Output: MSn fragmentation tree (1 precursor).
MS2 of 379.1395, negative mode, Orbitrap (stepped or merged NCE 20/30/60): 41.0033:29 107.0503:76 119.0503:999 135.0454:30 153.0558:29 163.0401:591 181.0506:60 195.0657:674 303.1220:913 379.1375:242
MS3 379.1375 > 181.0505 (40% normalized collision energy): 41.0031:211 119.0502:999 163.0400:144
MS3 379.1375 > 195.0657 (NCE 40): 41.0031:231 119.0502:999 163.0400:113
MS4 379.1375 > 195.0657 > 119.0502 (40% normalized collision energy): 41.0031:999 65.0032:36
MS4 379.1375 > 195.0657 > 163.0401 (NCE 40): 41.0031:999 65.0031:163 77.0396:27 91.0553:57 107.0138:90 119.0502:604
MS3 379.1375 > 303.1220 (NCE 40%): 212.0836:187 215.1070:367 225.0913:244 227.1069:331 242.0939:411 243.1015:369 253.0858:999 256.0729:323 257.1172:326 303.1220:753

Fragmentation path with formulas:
C19H23O8- -(C10H14O4)-> C9H9O4-
C19H23O8- -(C9H12O4)-> C10H11O4- -(C2H4O3)-> C8H7O-
C19H23O8- -(C9H12O4)-> C10H11O4- -(CH4O)-> C9H7O3-
C19H23O8- -(C2H4O3)-> C17H19O5-
1. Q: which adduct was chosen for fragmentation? [M-H]-
2. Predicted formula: C19H24O8
3. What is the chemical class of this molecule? Benzoic acids and derivatives
4. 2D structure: COC(=O)c1c(C)cc(O)c(C)c1OC1C(=O)C(C)=C(O)C(O)C1(C)OC
5. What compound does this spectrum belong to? methyl 2-(4,5-dihydroxy-6-methoxy-3,6-dimethyl-2-oxocyclohex-3-en-1-yl)oxy-4-hydroxy-3,6-dimethylbenzoate
